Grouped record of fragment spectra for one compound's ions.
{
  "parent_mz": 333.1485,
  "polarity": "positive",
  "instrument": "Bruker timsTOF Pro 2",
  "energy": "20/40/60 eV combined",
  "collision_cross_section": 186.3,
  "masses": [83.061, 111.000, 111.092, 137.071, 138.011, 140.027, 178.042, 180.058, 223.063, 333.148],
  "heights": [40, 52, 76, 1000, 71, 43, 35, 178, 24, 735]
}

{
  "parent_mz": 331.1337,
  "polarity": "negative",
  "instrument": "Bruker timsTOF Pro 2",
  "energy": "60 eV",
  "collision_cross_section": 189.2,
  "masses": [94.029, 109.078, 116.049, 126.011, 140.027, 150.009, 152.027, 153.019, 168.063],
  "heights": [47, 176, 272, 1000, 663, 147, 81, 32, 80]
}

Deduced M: 332.1412 from 333.1485 as [M+H]+, 332.1410 from 331.1337 as [M-H]-.
formula	C17H21ClN4O
fragments	from the [M+H]+ precursor, 180.058 C10H11ClN+; 138.011 C7H5ClN+; 137.071 C7H9N2O+; 111.092 C6H11N2+; 111.000 C6H4Cl+
smiles	CCc1cc(C(=O)NC2CCN(c3ccc(Cl)cc3)C2)n(C)n1
